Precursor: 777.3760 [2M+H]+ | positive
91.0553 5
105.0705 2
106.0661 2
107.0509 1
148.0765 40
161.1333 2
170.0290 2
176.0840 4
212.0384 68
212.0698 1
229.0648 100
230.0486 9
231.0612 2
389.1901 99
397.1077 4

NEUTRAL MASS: 388.1821
FORMULA: C21H28N2O3S
DIAGNOSTIC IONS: 91.0553 = benzyl/tropylium
GROUPS: amide, sulfonamide, benzene ring
SMILES: CCCC(CCc1ccccc1)NS(=O)(=O)c1ccc(C)c(NC(C)=O)c1
NAME: N-{2-methyl-5-[(1-phenylhexan-3-yl)sulfamoyl]phenyl}acetamide
INSTRUMENT: Bruker timsTOF Pro 2
COLLISION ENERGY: 20/40/60 eV combined
CCS: 257.1
